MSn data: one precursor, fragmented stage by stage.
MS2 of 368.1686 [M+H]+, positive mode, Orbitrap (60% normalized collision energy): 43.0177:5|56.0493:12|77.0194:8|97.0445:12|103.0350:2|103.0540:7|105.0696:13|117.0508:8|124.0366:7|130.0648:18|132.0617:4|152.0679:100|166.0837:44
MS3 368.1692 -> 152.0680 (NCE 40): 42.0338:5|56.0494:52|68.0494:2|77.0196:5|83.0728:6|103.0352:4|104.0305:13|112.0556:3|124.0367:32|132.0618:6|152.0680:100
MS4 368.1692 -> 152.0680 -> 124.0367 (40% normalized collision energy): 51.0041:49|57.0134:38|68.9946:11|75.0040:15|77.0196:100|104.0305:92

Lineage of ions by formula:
C17H21F3N5O+ -(C11H12N4O)-> C6H9F3N+ -(C2H4)-> C4H5F3N+
{"formula": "C17H20F3N5O", "smiles": "Cc1ccc(Cc2nnn(CC(=O)N3CCCC(C(F)(F)F)C3)n2)cc1"}
